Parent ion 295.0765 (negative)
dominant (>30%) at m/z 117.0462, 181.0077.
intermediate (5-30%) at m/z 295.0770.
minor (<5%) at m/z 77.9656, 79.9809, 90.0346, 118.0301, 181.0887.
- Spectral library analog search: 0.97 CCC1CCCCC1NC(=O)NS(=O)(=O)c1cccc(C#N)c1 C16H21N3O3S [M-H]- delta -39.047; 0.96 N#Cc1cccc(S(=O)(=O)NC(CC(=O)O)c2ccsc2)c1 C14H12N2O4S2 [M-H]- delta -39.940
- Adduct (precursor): [M-H]-
- Neutral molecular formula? C13H16N2O4S
- Which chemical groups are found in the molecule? carboxylic acid, nitrile, sulfonamide, benzene ring
- What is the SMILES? CCC(C)(CNS(=O)(=O)c1cccc(C#N)c1)C(=O)O
- Instrument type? Bruker timsTOF Pro 2
- Energy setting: stepped 20/40/60 eV
- Collision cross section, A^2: 166.0
